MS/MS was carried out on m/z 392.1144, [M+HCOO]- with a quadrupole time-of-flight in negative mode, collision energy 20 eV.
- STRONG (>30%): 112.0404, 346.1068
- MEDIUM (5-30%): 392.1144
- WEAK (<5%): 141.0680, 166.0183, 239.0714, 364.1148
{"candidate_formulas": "C11H15F2N7O4 (+2.4 ppm), C16H18ClN5O2 (+3.7 ppm), C11H16ClF2N9 (-6.7 ppm); 75 CHNOPSFCl formulas within 10 ppm", "formula": "C16H18ClN5O2", "smiles": "CNC(=O)C1CC(=O)N(C2CN(c3nc(C)c(C#N)cc3Cl)C2)C1"}
